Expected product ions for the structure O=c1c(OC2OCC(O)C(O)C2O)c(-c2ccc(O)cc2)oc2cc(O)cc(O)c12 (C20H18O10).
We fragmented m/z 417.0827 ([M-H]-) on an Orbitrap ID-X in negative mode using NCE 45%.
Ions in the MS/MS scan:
m/z	int
227.0343	27
229.0500	3
255.0288	57
256.0367	10
257.0447	2
284.0312	100
285.0391	19
